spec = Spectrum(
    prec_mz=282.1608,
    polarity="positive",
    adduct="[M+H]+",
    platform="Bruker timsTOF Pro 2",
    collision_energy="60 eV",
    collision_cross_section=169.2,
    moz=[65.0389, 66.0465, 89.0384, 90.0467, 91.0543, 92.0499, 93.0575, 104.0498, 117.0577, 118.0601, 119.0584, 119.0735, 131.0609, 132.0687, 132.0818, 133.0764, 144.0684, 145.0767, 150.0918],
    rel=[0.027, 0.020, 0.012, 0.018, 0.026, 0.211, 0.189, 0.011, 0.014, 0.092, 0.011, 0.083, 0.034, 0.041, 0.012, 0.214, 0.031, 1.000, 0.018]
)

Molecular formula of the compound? C17H19N3O. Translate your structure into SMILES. Cc1ccn2c(CNc3ccc(CCO)cc3)cnc2c1. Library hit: 2-{4-[({7-methylimidazo[1,2-a]pyridin-3-yl}methyl)amino]phenyl}ethan-1-ol.
